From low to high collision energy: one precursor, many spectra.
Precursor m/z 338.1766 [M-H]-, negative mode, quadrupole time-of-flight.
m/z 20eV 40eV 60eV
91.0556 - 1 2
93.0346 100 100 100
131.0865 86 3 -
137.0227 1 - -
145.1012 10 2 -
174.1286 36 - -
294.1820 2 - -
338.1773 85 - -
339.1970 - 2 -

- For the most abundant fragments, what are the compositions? 174.1286 C12H16N-, 145.1012 C11H13-, 131.0865 C10H11-, 93.0346 C6H5O-
- Elemental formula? C21H25NO3
- Report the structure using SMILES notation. c1(C(=O)O)ccccc1OCCN1CC(c2ccccc2C)CC1C
- Which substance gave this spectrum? 2-{2-[2-methyl-4-(2-methylphenyl)pyrrolidin-1-yl]ethoxy}benzoic acid
